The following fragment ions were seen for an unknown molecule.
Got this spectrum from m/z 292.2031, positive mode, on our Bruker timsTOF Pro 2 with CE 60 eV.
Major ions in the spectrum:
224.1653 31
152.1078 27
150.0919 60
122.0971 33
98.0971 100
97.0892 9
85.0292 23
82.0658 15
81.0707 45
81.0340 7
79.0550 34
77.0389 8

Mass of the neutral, [M+H]+ basis: 292.2031 - 1.0073 = 291.1958 Da
Q: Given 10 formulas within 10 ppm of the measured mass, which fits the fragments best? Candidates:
C9H25N9S +1.6 ppm, 68%
C16H25N3O2 +3.9 ppm, 100%
C9H22FN9O +9.2 ppm, 77%
m/z 85.0292 cannot arise from C9H22FN9O, but from C16H25N3O2 it is readily C4H5O2+.
The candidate C16H25N3O2 wins on explained fragment intensity; error +3.9 ppm, RDBE 6.
The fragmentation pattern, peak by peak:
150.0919 C9H12NO+, loss of C7H14N2O
122.0971 C8H12N+, loss of C8H14N2O2
98.0971 C6H12N+, loss of C10H14N2O2
81.0707 C6H9+, loss of C10H17N3O2
79.0550 C6H7+, loss of C10H19N3O2
Fragment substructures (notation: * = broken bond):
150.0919 *CCC(=O)N1CCCCC1C*
98.0971 *CC1CCCCN1*
Candidate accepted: C1CCC(Cn2cccn2)N(C(=O)CCC2CCCO2)C1, C16H25N3O2.
